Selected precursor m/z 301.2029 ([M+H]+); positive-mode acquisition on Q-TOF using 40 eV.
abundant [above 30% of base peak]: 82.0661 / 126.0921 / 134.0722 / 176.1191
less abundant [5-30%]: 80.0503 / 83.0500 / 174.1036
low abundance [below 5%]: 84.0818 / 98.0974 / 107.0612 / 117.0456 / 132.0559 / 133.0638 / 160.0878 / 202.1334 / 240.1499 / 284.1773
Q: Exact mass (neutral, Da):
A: 300.1950
Q: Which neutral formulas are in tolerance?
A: C17H24N4O (+2.0 ppm), C12H24F4N4 (+6.4 ppm), C10H21FN10 (+7.2 ppm); 11 CHNOPSFCl formulas within 10 ppm
Q: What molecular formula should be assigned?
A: C17H24N4O
Q: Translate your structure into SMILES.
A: CC(C)n1cc2cc(NC(=O)CC3CCNCC3)ccc2n1
